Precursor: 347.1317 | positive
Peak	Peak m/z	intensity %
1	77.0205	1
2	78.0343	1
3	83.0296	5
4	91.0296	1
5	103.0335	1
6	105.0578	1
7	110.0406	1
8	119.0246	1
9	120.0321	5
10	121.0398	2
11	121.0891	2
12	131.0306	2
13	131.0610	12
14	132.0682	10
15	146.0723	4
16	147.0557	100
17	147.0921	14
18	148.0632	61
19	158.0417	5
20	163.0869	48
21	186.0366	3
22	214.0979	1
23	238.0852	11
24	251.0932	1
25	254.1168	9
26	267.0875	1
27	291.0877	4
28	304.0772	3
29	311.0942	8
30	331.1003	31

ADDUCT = [M+H]+
FORMULA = C17H16F2N4O2
FRAGMENTS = 331.1003 C16H13F2N4O2+, 311.0942 C16H12FN4O2+, 304.0772 C14H10F2N4O2+, 291.0877 C16H11N4O2+, 158.0417 C7H6F2NO+
SMILES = C(Oc1cc(-c2nc(-c3ccc(C(C)C)nc3)no2)ccn1)C(F)F
INSTRUMENT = Bruker timsTOF Pro 2
COLLISION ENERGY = 60 eV
CCS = 191.3
